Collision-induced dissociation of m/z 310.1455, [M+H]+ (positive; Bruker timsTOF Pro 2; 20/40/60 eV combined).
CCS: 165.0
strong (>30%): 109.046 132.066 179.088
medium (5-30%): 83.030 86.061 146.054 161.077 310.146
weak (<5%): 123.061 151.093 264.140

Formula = C16H20FNO4
Precursor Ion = C16H21FNO4+
Fragments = 179.088 C11H12FO+; 161.077 C11H10F+; 132.066 C5H10NO3+; 109.046 C7H6F+; 86.061 C4H8NO+
Groups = carboxylic acid, amide, benzene ring, morpholine, aryl fluoride
Name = 4-[4-(3-fluorophenyl)-3-methylbutanoyl]morpholine-2-carboxylic acid
Smiles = CC(CC(=O)N1CCOC(C(=O)O)C1)Cc1cccc(F)c1
